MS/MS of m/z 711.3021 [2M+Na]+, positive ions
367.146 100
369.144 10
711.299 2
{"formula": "C19H24N2O2S", "instrument": "Bruker timsTOF Pro 2", "collision_energy": "stepped 20/40/60 eV", "ccs": "263.1"}
